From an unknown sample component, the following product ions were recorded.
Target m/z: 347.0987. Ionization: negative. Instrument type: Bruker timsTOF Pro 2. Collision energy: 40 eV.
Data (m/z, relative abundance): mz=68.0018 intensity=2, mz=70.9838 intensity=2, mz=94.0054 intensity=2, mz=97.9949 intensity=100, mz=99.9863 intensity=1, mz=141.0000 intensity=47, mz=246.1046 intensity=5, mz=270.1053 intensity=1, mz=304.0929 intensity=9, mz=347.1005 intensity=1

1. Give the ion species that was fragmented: [M-H]-
2. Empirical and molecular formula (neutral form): C16H17FN4O2S
3. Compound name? 2-{[1-(2-fluorobenzoyl)piperidin-4-yl]amino}-1,3-thiazole-4-carboxamide
4. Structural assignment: NC(=O)c1csc(NC2CCN(C(=O)c3ccccc3F)CC2)n1
